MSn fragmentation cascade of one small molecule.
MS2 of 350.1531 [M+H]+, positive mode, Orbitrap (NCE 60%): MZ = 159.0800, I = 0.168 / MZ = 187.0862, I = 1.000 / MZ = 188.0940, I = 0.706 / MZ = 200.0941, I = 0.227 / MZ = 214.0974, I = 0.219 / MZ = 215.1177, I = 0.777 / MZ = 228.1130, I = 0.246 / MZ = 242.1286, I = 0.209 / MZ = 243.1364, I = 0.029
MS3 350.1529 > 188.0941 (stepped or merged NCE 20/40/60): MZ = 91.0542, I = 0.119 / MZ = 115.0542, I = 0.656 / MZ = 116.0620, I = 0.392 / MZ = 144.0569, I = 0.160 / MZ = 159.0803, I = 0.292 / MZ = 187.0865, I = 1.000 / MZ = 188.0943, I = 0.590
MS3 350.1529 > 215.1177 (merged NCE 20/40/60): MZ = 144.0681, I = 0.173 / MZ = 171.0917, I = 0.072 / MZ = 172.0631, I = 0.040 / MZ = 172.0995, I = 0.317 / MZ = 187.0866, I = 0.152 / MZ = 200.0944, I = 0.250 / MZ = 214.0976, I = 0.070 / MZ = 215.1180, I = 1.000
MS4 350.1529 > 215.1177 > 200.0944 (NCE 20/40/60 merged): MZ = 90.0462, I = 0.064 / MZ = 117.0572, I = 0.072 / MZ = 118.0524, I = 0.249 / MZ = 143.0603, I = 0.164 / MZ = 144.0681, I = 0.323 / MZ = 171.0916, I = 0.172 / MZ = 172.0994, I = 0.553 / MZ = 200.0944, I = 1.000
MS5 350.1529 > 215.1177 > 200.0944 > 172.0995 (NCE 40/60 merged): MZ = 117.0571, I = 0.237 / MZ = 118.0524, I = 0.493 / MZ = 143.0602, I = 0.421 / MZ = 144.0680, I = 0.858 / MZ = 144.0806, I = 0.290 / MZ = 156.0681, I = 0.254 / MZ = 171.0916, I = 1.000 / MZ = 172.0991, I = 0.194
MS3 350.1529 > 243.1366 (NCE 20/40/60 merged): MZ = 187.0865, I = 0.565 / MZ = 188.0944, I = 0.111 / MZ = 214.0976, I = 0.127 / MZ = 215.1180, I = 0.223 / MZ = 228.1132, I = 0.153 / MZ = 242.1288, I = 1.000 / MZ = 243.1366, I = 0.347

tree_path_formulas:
C17H24N3O3S+ -(C6H12NO2S)-> C11H12N2O+
C17H24N3O3S+ -(C4H9NO2S)-> C13H15N2O+ -(CH3)-> C12H12N2O+ -(CO)-> C11H12N2+
C17H24N3O3S+ -(C3H7O2S)-> C14H17N3O+
Formula: C17H23N3O3S
Structure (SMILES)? CCCS(=O)(=O)N1CCCn2nc(-c3cccc(OC)c3)cc2C1
Library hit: 2-(3-METHOXYPHENYL)-5-(PROPANE-1-SULFONYL)-4H,5H,6H,7H,8H-PYRAZOLO[1,5-A][1,4]DIAZEPINE
